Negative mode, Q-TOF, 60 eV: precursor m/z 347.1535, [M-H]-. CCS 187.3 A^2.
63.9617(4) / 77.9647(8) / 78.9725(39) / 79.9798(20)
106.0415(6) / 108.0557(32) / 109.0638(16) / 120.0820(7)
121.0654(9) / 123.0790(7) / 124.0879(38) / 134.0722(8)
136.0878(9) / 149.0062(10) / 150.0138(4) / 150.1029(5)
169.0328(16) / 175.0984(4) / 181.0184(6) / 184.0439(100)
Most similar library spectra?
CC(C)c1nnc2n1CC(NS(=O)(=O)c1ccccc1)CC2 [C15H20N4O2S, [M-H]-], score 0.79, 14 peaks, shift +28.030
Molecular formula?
C17H24N4O2S
Structure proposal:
O=S(=O)(NC1CCc2nc(C(C)C)nn2C1)c1ccccc1CC
